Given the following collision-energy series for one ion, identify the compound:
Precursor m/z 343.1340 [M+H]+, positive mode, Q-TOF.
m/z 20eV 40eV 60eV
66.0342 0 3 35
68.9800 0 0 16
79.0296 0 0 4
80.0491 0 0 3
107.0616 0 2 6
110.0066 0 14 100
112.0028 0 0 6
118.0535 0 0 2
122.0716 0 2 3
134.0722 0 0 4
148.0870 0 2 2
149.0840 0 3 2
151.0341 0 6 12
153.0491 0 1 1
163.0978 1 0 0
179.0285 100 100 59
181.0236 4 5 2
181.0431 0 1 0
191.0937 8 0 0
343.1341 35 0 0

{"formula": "C16H18N6OS", "smiles": "Cc1nn(C)c2sc(C(=O)N3CCN(c4ncccn4)CC3)cc12"}
